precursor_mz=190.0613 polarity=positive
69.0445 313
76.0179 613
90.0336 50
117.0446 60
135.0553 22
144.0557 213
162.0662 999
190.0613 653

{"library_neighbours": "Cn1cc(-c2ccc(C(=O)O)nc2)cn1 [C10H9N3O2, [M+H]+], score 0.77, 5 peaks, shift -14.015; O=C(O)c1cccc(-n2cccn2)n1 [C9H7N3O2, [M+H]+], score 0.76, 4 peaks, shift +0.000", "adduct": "[M+H]+", "candidate_formulas": "C9H7N3O2 (+1.0 ppm), C4H10F3N3S (-3.9 ppm), C6H11ClF3N (+4.3 ppm)", "formula": "C9H7N3O2", "precursor_ion": "C9H8N3O2+", "fragments": "162.0662 C8H8N3O+, 76.0179 C5H2N+, 69.0445 C3H5N2+", "rdbe": "8", "instrument": "Orbitrap ID-X", "collision_energy": "NCE 20/30/60 merged"}
